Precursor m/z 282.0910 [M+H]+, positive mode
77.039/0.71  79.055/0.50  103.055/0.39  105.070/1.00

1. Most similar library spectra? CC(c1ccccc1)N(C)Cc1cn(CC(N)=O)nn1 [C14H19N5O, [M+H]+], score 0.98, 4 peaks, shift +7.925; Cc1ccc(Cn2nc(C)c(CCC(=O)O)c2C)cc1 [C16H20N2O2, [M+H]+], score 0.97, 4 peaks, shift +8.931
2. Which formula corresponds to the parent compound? C12H15N3O3S
3. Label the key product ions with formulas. 105.070 C8H9+; 103.055 C8H7+; 79.055 C6H7+; 77.039 C6H5+
4. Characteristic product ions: 77.039 = phenyl
5. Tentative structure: Cc1ccc(CNS(=O)(=O)c2c(N)noc2C)cc1
6. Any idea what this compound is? 3-amino-5-methyl-N-[(4-methylphenyl)methyl]-1,2-oxazole-4-sulfonamide
7. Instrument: Bruker timsTOF Pro 2
8. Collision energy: 60 eV
9. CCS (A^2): 157.3
